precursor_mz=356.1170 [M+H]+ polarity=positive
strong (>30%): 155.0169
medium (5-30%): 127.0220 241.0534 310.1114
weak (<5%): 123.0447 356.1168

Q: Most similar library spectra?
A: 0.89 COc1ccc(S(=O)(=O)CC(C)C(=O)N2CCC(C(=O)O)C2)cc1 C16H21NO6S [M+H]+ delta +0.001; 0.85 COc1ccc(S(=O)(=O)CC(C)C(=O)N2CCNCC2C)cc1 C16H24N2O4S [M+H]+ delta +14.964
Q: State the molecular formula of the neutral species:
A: C16H21NO6S
Q: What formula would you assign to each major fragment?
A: 310.1114 C15H20NO4S+, 241.0534 C11H13O4S+, 155.0169 C7H7O2S+, 127.0220 C6H7OS+
Q: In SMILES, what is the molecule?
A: COc1ccc(S(=O)(=O)CC(C)C(=O)N2CCCC2C(=O)O)cc1
Q: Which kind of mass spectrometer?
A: Bruker timsTOF Pro 2
Q: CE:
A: stepped 20/40/60 eV
Q: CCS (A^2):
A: 180.8
